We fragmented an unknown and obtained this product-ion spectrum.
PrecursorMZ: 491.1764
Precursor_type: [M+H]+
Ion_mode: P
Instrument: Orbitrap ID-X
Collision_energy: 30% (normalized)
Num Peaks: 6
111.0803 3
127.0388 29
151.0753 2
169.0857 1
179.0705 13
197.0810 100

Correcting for [M+H]+, the parent compound comes out at 491.1764 - 1.0073 = 490.1691 Da.
We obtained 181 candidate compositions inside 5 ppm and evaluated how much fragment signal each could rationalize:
C17H27ClN8O7 0.0 ppm, 100%
C16H27N8O8P +0.4 ppm, 100%
C24H33Cl2FO5 +0.4 ppm, 100%
C22H34O8S2 -0.8 ppm, 100%
C21H30O13 +1.0 ppm, 100%
Rather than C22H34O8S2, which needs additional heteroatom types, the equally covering C21H30O13 is selected (+1.0 ppm, RDBE 7).
With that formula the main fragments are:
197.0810 C10H13O4+, loss of C11H18O9
179.0705 C10H11O3+, loss of C11H20O10
127.0388 C6H7O3+, loss of C15H24O10
Pieces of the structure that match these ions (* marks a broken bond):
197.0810 *OC1OC=C2C(=O)OCCC2C1C=C
179.0705 *C1OC=C2C(=O)OCCC2C1C=C
127.0388 *OC=C1C(=O)OCCC1*
These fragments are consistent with 6'-O-beta-D-Apiofuranosylsweroside, C21H30O13 (C=CC1C(OC2OC(COC3OCC(O)(CO)C3O)C(O)C(O)C2O)OC=C2C(=O)OCCC21).
Stereochemistry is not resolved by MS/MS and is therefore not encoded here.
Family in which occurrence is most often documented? Caprifoliaceae
